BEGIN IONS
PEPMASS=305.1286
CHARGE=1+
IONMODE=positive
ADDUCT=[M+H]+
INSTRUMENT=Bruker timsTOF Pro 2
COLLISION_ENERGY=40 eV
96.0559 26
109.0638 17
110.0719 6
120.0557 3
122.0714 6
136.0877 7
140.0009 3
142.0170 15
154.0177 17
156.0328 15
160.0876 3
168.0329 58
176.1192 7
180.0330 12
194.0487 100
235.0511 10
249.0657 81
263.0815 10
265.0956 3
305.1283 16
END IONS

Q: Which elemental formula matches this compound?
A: C14H17ClN6
Q: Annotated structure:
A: Clc1cnc(N2CCC(c3nncn3C3CC3)CC2)nc1
